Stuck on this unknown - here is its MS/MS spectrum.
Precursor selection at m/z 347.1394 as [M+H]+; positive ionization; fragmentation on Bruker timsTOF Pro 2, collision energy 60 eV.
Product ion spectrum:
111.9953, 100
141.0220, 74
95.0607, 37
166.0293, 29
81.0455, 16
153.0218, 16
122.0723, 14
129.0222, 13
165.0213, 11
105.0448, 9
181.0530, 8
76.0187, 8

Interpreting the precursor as [M+H]+ gives M = 347.1394 - 1.0073, i.e. 346.1321 Da.
Formula: C16H19ClN6O, +3.6 ppm, RDBE 10 (one of 78 candidates at 10 ppm).
Product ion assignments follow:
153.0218 C7H6ClN2+, loss of C9H14N4O
141.0220 C6H6ClN2+, loss of C10H14N4O
111.9953 C5H3ClN+, loss of C11H17N5O
95.0607 C5H7N2+, loss of C11H13ClN4O
81.0455 C4H5N2+, loss of C12H15ClN4O
Substructures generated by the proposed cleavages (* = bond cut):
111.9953 *c1ncccc1Cl
95.0607 *c1cc(C)nc(*)n1
81.0455 *NC1CCN(*)C1
So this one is N-[1-(3-chloropyridin-2-yl)pyrrolidin-3-yl]-6-methyl-2-(methylamino)pyrimidine-4-carboxamide, C16H19ClN6O, with SMILES CNc1nc(C)cc(C(=O)NC2CCN(c3ncccc3Cl)C2)n1.
